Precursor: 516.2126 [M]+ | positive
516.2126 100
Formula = C29H30N3O6+
Instrument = Orbitrap ID-X
Collision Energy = NCE 20%
